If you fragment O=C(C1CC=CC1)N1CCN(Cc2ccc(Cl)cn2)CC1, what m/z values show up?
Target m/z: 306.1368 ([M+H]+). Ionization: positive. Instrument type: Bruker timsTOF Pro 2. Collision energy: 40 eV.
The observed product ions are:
[65.0385, 6] (C5H5+)
[67.0542, 51] (C5H7+)
[84.0681, 16] (C4H8N2+)
[85.0760, 12] (C4H9N2+)
[99.0921, 32] (C5H11N2+)
[126.0108, 36] (C6H5ClN+)
[138.0921, 16] (C8H12NO+)
[164.1075, 14] (C10H14NO+)
[169.0528, 43] (C8H10ClN2+)
[210.0796, 6] (C10H13ClN3+)
[212.0953, 100] (C10H15ClN3+)
CCS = 176.7
